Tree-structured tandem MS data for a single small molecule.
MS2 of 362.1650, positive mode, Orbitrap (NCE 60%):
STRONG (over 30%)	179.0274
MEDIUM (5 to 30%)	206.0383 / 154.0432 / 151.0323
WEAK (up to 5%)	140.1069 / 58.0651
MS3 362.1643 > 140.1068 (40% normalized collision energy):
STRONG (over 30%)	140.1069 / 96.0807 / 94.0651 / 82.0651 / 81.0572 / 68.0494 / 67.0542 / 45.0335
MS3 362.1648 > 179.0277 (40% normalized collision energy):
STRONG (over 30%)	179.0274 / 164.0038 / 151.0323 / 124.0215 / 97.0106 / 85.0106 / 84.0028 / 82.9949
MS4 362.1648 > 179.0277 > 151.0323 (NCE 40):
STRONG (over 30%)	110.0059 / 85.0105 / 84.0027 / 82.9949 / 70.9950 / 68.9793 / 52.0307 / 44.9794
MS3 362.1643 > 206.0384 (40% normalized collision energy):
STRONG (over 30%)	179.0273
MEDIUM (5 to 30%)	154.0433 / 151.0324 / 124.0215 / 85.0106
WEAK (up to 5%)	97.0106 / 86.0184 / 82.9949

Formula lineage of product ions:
C17H24N5O2S+ -(C9H10N4OS)-> C8H14NO+
C17H24N5O2S+ -(C8H16N2O)-> C9H8N3OS+
Q: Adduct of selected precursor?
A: [M+H]+
Q: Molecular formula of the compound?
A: C17H23N5O2S
Q: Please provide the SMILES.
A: CCc1csc(-n2cc(C(=O)N3CCC4OCCN(C)C4C3)cn2)n1
